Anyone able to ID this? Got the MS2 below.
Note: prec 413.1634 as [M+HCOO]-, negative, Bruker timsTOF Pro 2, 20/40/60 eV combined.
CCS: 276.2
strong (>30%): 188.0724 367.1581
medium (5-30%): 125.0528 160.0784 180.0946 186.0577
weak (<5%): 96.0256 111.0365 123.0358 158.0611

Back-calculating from [M+HCOO]-, 413.1634 - 44.9982 yields a neutral mass of 368.1652 Da.
Formula: C20H21FN4O2, +0.9 ppm, RDBE 12 (one of 72 candidates at 10 ppm).
Peak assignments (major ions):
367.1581 C20H20FN4O2-, loss of formic acid from the adduct (CH2O2)
180.0946 C9H11FN3-, loss of C12H11NO4
158.0611 C10H8NO-, loss of C11H14FN3O3
125.0528 C6H6FN2-, loss of C15H16N2O4
Compound: 4-[4-(5-fluoropyridin-3-yl)piperazine-1-carbonyl]-2-methyl-1,2,3,4-tetrahydroisoquinolin-1-one. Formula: C20H21FN4O2. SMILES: CN1CC(C(=O)N2CCN(c3cncc(F)c3)CC2)c2ccccc2C1=O.
